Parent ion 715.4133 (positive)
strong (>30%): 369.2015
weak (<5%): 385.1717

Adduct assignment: [2M+Na]+
Empirical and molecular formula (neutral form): C17H26N6O2
Major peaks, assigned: 369.2015 C17H26N6NaO2+
Instrument: Bruker timsTOF Pro 2
Which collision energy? 20 eV
CCS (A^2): 258.7
